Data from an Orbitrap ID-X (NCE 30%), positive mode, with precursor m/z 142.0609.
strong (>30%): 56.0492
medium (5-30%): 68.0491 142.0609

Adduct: [M+H]+
Candidate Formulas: C5H7N3O2 (-1.4 ppm)
Formula: C5H7N3O2
Groups: carboxylic acid
Smiles: Cc1c(C(=O)O)nnn1C
